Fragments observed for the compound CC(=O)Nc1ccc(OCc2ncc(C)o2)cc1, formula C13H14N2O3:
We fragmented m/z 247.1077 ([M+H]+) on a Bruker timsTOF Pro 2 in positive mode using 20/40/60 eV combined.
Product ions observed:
intense [>30%]: m/z 96.0450
moderate [5-30%]: m/z 97.0524, 152.0711, 229.0976, 247.1083
faint [<5%]: m/z 82.0294, 109.0527, 110.0604, 122.0606, 164.0709, 205.0975
CCS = 154.2
